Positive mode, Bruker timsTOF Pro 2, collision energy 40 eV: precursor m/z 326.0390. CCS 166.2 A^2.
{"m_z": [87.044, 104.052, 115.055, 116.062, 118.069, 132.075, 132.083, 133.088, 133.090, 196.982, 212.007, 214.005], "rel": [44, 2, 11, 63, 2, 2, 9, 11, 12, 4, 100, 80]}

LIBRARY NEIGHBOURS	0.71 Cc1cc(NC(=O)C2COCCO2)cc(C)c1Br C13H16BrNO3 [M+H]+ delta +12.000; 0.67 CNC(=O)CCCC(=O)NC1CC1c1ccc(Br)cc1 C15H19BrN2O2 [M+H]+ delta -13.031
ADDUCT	[M+H]+
FORMULA	C14H16BrNO3
FRAGMENTS	133.090 C9H11N+; 132.083 C9H10N+; 116.062 C9H8+; 115.055 C9H7+; 87.044 C4H7O2+
RDBE	7
GROUPS	amide, benzene ring, aryl bromide
SMILES	C1COCC(C(=O)NC2(c3cccc(Br)c3)CC2)O1
